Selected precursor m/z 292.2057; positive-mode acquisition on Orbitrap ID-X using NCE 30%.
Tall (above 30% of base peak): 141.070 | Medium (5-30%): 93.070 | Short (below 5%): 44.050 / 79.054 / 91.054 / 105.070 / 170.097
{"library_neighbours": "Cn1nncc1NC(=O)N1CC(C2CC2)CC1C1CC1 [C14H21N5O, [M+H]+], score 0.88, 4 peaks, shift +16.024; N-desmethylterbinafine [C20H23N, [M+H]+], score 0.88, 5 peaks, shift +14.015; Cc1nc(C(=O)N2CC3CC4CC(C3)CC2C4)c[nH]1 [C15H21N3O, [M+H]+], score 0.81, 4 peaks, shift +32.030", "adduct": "[M+H]+", "formula": "C21H25N", "fragments": "141.070 C11H9+; 93.070 C7H9+", "class": "Naphthalenes", "groups": "tertiary amine; benzene ring; alkyne", "smiles": "c1(CN(C)CC=CC#CC(C)(C)C)cccc2ccccc12", "name": "terbinafine"}
